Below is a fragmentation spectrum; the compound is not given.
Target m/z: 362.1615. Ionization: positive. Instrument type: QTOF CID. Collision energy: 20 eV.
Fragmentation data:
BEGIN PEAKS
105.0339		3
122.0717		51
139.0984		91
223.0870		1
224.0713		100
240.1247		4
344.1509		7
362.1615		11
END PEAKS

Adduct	[M+H]+
Formula	C20H19N5O2
Rdbe	14
Smiles	n1cccnc1NCCNC(=O)c1ccccc1NC(=O)c1ccccc1
